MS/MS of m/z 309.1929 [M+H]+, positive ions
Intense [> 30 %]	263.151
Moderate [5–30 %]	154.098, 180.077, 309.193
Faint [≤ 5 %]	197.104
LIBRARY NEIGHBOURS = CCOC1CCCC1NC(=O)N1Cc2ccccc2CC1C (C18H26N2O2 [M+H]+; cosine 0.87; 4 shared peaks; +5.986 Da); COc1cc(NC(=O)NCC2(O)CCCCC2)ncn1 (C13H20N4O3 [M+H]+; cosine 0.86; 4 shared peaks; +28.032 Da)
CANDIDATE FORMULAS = C15H24N4O3 (+2.5 ppm), C13H21FN8 (-5.5 ppm), C9H25N8O2P (+5.9 ppm), C10H22F2N8O (-9.2 ppm); 14 CHNOPSFCl formulas within 10 ppm
FORMULA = C15H24N4O3
FRAGMENTS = 263.151 C13H19N4O2+; 180.077 C8H10N3O2+; 154.098 C7H12N3O+
NEUTRAL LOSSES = C2H6O (ethanol) to 263.151
GROUPS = urea, pyrrolidine
SMILES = CCOC1CCCC1NC(=O)N1CCC(c2nc(C)no2)C1
INSTRUMENT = Bruker timsTOF Pro 2
COLLISION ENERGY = 20 eV
CCS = 176.1
